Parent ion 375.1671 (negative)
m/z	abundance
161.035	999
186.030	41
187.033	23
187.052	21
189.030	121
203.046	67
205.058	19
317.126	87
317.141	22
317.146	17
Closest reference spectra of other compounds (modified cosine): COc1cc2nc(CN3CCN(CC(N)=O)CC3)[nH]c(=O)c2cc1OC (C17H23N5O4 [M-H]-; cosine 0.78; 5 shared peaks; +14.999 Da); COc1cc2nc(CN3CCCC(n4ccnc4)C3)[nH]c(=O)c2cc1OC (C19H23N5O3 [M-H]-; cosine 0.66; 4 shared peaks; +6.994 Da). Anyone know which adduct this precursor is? [M-H]-. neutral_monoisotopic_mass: 376.1747. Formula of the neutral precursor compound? C18H24N4O5. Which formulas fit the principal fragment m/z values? 317.126 C15H17N4O4-; 189.030 C9H5N2O3-; 161.035 C8H5N2O2-. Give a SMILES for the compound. CCOC(=O)N1CCN(Cc2nc3cc(OC)c(OC)cc3c(=O)[nH]2)CC1. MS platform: Bruker timsTOF Pro 2. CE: 60 eV. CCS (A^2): 201.6.
